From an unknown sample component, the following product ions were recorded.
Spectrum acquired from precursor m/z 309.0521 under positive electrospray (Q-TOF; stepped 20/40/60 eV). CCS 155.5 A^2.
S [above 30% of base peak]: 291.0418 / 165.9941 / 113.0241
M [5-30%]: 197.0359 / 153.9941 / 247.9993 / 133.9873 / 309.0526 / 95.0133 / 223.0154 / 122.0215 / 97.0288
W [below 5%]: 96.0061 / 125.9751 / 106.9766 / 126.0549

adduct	[M+H]+
neutral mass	308.0442
precursor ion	C11H12F3N2O3S+
fragments	291.0418 C11H10F3N2O2S+, 247.9993 C9H5F3NO2S+, 133.9873 C4H2F2NS+, 113.0241 C5H5O3+, 95.0133 C5H3O2+
neutral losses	H2O (water) to 291.0418
formula	C11H11F3N2O3S
rdbe	6
groups	carboxylic acid, amide, thiazole, trifluoromethyl
smiles	CN(Cc1nc(C(F)(F)F)cs1)C(=O)C1(C(=O)O)CC1
